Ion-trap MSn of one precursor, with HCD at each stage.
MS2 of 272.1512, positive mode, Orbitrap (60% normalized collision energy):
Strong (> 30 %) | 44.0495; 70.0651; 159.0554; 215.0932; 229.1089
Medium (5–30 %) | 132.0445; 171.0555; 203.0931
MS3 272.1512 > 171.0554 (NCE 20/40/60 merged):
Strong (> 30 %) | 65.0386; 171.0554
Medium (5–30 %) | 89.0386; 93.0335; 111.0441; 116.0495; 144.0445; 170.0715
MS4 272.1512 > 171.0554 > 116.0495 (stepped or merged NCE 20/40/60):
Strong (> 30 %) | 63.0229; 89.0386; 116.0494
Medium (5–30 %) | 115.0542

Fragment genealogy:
C14H18N5O+ -(C4H11N3)-> C10H7N2O+ -(C2HNO)-> C8H6N+
{"adduct": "[M+H]+", "formula": "C14H17N5O", "name": "SMARCA-BD ligand 1 for Protac", "smiles": "Nc1nnc(-c2ccccc2O)cc1N1CCNCC1"}
